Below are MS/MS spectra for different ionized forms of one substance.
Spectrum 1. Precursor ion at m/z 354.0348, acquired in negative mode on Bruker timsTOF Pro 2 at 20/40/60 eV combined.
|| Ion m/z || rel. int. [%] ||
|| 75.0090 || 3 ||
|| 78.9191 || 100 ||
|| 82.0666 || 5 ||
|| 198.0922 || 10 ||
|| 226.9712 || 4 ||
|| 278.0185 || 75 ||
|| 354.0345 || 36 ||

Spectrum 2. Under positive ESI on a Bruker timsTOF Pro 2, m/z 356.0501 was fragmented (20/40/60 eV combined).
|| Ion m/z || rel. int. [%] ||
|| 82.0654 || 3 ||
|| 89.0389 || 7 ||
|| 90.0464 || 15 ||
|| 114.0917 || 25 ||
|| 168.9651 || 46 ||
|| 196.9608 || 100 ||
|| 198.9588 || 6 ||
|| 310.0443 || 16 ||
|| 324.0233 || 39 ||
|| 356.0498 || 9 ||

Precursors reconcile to 355.0421 from 354.0348 as [M-H]-; 355.0428 from 356.0501 as [M+H]+.
{"formula": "C15H18BrNO4", "fragments": "from the [M-H]- precursor, 278.0185 C13H13BrNO-; 198.0922 C13H12NO-; 82.0666 C5H8N-; 78.9191 Br-", "smiles": "c1(C)ccc(C(=O)N2CCCC2(COC)C(=O)O)cc1Br"}
